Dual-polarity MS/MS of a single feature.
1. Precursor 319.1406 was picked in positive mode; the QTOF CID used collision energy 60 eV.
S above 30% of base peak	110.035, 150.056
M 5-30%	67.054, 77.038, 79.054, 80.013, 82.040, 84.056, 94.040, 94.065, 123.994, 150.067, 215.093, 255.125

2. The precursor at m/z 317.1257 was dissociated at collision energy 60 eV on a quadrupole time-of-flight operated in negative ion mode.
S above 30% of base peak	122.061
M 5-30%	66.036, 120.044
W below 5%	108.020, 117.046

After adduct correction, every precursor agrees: 318.1333 from 319.1406 as [M+H]+, 318.1330 from 317.1257 as [M-H]-.
Q: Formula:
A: C15H18N4O4
Q: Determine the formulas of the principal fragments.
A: from the [M+H]+ precursor, 215.093 C11H11N4O+; 150.067 C7H8N3O+; 150.056 C8H8NO2+; 110.035 C4H4N3O+; 82.040 C3H4N3+
Q: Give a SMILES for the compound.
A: CC(C)(C(=O)O)n1ccc(NC(=O)c2noc3c2CCCC3)n1
